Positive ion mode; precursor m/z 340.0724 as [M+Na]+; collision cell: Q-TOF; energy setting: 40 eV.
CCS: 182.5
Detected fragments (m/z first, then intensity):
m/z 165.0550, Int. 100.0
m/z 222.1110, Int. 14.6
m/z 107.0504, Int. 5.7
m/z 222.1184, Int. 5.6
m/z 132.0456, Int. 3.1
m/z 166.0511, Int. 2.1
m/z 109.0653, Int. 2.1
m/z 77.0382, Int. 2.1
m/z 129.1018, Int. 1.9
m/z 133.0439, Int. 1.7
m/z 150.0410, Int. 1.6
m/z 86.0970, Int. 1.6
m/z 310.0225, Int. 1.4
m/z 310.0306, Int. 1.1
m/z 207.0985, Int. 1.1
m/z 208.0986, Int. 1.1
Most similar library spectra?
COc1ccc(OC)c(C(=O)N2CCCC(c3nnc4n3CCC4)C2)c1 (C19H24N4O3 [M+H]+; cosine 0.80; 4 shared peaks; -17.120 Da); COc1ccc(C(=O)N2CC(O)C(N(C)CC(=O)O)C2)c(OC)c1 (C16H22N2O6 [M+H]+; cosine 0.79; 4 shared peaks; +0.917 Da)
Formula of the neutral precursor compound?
C15H15N3O3S
Major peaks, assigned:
165.0550 C9H9O3+, 107.0504 C7H7O+
Q: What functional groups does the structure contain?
amide, methoxy, benzene ring, imidazole, thiazole
Elucidated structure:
COc1ccc(OC)c(C(=O)NCc2cn3ccsc3n2)c1
